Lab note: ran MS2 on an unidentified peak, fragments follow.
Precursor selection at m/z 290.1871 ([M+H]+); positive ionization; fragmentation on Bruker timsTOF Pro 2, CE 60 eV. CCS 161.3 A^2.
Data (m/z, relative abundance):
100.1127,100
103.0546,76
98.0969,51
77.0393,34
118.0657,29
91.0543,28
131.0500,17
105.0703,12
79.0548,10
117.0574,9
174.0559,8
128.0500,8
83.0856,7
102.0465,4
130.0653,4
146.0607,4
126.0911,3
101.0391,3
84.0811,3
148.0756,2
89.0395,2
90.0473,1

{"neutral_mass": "289.1790", "fragments": "118.0657 C8H8N+; 103.0546 C8H7+; 100.1127 C6H14N+; 98.0969 C6H12N+; 77.0393 C6H5+", "formula": "C16H23N3O2", "groups": "amide, urea, benzene ring, piperidine", "smiles": "CC1CCN(C(=O)NCCc2cccc(C(N)=O)c2)CC1"}
